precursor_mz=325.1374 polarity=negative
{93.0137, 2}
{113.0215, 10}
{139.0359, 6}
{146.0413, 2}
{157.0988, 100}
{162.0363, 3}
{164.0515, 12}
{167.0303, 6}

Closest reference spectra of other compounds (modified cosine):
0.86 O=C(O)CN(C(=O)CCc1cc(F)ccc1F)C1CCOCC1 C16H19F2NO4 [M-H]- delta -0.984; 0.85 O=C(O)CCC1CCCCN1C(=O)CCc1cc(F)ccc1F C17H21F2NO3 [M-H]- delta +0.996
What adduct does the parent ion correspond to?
[M-H]-
Molecular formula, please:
C16H20F2N2O3
Peak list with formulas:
164.0515 C9H7FNO-; 157.0988 C7H13N2O2-; 113.0215 C6H3F2-
Which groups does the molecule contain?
carboxylic acid, amide, secondary amine, benzene ring, pyrrolidine, aryl fluoride
Structure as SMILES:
CC1(NCC(=O)O)CCN(C(=O)CCc2cc(F)ccc2F)C1
Instrument:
Bruker timsTOF Pro 2
Which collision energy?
40 eV
CCS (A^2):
173.3
